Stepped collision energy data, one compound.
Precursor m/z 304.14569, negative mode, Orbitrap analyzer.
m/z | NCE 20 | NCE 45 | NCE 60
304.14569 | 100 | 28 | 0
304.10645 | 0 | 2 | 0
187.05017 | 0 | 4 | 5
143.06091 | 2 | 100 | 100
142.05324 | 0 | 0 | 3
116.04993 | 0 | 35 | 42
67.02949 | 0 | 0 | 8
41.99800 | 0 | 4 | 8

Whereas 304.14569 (C19H18N3O-) is the most intense fragment under gentle conditions, 143.06091 (C9H7N2-) prevails under harsh ones.
Which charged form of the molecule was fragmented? [M-H]-. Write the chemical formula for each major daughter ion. 143.06091 C9H7N2-, 116.04993 C8H6N-. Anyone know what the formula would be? C19H19N3O. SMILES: CC(C)c1cccc(NC(=O)c2ccc(-n3cccn3)cc2)c1.
